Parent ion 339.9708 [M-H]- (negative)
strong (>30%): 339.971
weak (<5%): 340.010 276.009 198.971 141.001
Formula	C13H9Cl2N3O2S
Fragments	141.001 C6H5O2S-
Smiles	O=S(=O)(Nc1nc2cc(Cl)c(Cl)cc2[nH]1)c1ccccc1
Name	N-(5,6-dichloro-1H-benzimidazol-2-yl)benzenesulfonamide
Instrument	Orbitrap ID-X
Collision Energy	20% (normalized)
